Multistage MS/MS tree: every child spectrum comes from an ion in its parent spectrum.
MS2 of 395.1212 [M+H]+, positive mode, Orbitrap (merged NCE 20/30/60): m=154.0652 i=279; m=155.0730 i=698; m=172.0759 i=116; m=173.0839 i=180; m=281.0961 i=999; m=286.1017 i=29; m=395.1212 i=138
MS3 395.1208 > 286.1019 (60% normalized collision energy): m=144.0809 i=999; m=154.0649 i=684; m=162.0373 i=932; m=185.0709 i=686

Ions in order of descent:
C17H23N4O3S2+ -(C2H7NO2S)-> C15H16N3OS+
1. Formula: C17H22N4O3S2
2. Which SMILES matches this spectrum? Cc1cnc(NC(=O)c2cc(S(=O)(=O)N(C)C)ccc2N2CCCC2)s1
